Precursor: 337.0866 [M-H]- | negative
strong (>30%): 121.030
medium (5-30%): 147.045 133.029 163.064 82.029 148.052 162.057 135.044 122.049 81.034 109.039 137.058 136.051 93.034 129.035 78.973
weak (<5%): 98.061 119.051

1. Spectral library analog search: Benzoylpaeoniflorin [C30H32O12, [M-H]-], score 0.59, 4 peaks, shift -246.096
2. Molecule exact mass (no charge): 338.0936
3. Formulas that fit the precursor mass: C10H17Cl2FN8 (+0.4 ppm), C15H18N2O5S (+0.7 ppm), C10H22Cl2F2N4S (+8.4 ppm); 95 CHNOPSFCl formulas within 10 ppm
4. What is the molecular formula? C15H18N2O5S
5. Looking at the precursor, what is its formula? C15H17N2O5S-
6. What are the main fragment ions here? 147.045 C9H7O2-, 133.029 C8H5O2-, 121.030 C7H5O2-
7. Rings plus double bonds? 8
8. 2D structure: COc1cccc2c1OCC(NS(=O)(=O)Cc1nocc1C)C2
9. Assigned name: N-(8-methoxy-3,4-dihydro-2H-1-benzopyran-3-yl)-1-(4-methyl-1,2-oxazol-3-yl)methanesulfonamide
10. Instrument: Bruker timsTOF Pro 2
11. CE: 60 eV
12. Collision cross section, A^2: 188.9
